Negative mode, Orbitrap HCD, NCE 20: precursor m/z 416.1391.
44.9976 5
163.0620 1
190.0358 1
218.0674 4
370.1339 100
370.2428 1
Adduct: [M+HCOO]-
Candidate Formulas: C18H21N5O2S (-1.9 ppm), C18H18FN5O3 (+4.1 ppm), C13H24F3N5S2 (-4.4 ppm); 39 CHNOPSFCl formulas within 5 ppm
Formula: C18H21N5O2S
Fragments: 370.1339 C18H20N5O2S-, 218.0674 C9H8N5O2-
Smiles: CCOc1nccn2c(CNC(=O)C3(c4cccs4)CCCC3)nnc12
